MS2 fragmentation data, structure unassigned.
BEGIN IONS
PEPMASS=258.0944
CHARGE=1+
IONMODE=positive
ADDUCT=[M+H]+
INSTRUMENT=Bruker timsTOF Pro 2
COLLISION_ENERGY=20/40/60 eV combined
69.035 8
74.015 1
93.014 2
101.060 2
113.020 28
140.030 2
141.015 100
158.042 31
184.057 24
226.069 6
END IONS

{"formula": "C12H13F2NO3", "groups": "ester, amide, methoxy, benzene ring, aryl fluoride", "smiles": "COC(=O)CC(C)NC(=O)c1c(F)cccc1F"}
